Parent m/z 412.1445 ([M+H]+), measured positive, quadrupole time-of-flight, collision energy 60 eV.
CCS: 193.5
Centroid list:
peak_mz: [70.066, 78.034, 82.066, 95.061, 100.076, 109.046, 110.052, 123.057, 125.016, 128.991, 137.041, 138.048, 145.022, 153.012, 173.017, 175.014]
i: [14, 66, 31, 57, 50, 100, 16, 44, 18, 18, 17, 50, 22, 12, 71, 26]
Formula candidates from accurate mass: C19H23ClFN3O4 (+2.7 ppm), C15H29Cl2F2NO5 (-4.5 ppm), C25H21N3OS (-8.1 ppm); 158 CHNOPSFCl formulas within 10 ppm
Molecular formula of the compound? C19H23ClFN3O4
Main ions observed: 173.017 C8H7ClFO+, 145.022 C7H7ClF+, 137.041 C8H6FO+, 128.991 C6H3ClF+, 109.046 C7H6F+, 100.076 C5H10NO+, 82.066 C5H8N+, 78.034 C5H4N+
Any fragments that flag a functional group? 109.046 = fluorobenzyl
Write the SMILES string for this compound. CC(Oc1ccc(F)cc1Cl)C(=O)NC1(c2nc(C(C)C)no2)CCOCC1
